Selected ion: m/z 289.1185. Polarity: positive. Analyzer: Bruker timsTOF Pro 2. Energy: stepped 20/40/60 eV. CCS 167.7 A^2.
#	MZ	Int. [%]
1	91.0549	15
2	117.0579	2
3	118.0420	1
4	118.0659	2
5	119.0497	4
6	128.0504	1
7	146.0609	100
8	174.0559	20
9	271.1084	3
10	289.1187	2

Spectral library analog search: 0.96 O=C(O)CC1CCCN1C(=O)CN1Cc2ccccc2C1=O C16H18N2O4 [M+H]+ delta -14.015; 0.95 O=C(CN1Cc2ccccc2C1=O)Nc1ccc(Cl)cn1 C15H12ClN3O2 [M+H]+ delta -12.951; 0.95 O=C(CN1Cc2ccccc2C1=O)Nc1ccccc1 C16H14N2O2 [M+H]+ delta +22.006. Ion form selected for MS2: [M+H]+. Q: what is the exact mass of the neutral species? 288.1110. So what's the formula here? C15H16N2O4. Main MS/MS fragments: 271.1084 C15H15N2O3+, 174.0559 C10H8NO2+, 146.0609 C9H8NO+, 119.0497 C8H7O+, 91.0549 C7H7+. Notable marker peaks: 91.0549 = benzyl/tropylium. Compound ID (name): (1s,3s)-3-[2-(1-oxo-2,3-dihydro-1H-isoindol-2-yl)acetamido]cyclobutane-1-carboxylic acid. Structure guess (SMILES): O=C(CN1Cc2ccccc2C1=O)NC1CC(C(=O)O)C1.
